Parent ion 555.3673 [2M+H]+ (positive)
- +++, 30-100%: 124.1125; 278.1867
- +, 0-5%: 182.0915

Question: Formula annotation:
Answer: C15H23N3O2
Question: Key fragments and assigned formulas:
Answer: 278.1867 C15H24N3O2+, 124.1125 C8H14N+
Question: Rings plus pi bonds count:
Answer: 6
Question: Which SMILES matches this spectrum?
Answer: CCc1cc(CNC(=O)C2CC3CCCCC3N2)on1
Question: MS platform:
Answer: Bruker timsTOF Pro 2
Question: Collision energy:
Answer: 40 eV
Question: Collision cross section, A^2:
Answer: 231.3
